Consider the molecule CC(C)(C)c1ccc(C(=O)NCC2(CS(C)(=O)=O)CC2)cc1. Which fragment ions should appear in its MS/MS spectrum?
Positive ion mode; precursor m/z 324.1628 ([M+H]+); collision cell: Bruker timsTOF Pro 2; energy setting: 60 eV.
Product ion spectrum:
|| Product m/z || intensity || ion ||
|| 77.039 || 11 || C6H5+ ||
|| 79.055 || 8 || C6H7+ ||
|| 91.055 || 57 ||  ||
|| 93.070 || 5 ||  ||
|| 103.055 || 12 ||  ||
|| 105.070 || 61 ||  ||
|| 115.055 || 12 || C9H7+ ||
|| 117.070 || 23 || C9H9+ ||
|| 118.078 || 100 || C9H10+ ||
|| 131.050 || 5 ||  ||
|| 131.086 || 10 || C10H11+ ||
|| 133.102 || 18 || C10H13+ ||
|| 146.073 || 59 || C10H10O+ ||
|| 161.097 || 65 || C11H13O+ ||
Ion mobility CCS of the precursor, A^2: 182.0
